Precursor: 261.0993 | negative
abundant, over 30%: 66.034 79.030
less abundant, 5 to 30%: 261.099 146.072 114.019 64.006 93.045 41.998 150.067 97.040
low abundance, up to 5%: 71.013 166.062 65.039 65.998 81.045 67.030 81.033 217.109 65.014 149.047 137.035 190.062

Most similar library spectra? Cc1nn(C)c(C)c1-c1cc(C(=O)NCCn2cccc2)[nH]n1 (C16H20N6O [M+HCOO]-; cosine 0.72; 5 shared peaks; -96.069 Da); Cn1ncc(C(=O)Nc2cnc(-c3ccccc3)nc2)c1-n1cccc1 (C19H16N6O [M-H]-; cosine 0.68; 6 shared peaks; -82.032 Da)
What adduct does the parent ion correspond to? [M-H]-
Molecular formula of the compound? C12H14N4O3
Anything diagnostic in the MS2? 41.998 = cyanate
Connectivity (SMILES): CC(NC(=O)c1cnn(C)c1-n1cccc1)C(=O)O
Instrument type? Orbitrap ID-X
Collision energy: NCE 30%
